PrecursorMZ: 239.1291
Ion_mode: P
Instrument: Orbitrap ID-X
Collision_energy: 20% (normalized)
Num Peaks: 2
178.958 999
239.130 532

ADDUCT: [M+H-H2O]+
FORMULA: C14H16N4O
